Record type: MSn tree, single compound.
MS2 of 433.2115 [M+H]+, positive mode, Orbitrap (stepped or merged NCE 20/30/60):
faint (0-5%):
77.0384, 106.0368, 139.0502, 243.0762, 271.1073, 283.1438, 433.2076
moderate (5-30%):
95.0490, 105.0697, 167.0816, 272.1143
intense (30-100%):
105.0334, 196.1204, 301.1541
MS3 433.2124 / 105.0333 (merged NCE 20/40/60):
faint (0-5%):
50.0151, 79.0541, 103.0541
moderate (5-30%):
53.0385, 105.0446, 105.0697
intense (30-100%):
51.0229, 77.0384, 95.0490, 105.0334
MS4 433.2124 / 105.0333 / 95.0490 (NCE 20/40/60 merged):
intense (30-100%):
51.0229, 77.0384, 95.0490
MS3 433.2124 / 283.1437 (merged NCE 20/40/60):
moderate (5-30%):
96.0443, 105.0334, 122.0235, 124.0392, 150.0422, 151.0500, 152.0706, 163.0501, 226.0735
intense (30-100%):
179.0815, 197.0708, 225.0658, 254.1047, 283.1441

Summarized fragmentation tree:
C26H29N2O4+, minus C19H24N2O3 gives C7H5O+
C26H29N2O4+, minus C9H10O2 gives C17H19N2O2+
formula	C26H28N2O4
smiles	CCOc1cc(NC(=O)c2ccccc2)c(OCC)cc1NC(=O)CCc1ccccc1
